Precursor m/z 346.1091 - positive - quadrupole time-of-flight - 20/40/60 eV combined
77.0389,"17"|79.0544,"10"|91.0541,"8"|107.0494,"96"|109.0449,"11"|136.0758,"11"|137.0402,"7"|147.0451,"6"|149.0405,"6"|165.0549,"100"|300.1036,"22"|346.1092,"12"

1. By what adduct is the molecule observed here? [M+H]+
2. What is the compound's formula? C18H16FNO5
3. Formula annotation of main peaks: 300.1036 C17H15FNO3+; 165.0549 C9H9O3+; 109.0449 C7H6F+; 107.0494 C7H7O+; 77.0389 C6H5+
4. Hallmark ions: 109.0449 = fluorobenzyl; 91.0541 = benzyl/tropylium; 77.0389 = phenyl
5. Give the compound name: 2-(3-{[(7-fluoro-2,3-dihydro-1-benzofuran-2-yl)formamido]methyl}phenoxy)acetic acid
6. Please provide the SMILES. C1c2cccc(F)c2OC1C(=O)NCc1cccc(OCC(=O)O)c1
